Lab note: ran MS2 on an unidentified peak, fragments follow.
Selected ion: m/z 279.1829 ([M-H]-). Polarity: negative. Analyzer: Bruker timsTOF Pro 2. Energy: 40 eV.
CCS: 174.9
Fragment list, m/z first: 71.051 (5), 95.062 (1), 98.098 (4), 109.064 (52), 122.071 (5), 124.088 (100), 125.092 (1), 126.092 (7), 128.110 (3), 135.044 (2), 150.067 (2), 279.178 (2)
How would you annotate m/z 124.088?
C6H10N3-
Name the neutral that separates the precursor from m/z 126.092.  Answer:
C7H11N3O
What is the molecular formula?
C14H24N4O2
Double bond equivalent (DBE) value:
5
Which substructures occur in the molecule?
urea; morpholine; pyrazole
Molecular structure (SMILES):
CCc1cc(NC(=O)N2CCOC(C)(CC)C2)n(C)n1
Assigned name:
2-ethyl-N-(3-ethyl-1-methyl-1H-pyrazol-5-yl)-2-methylmorpholine-4-carboxamide
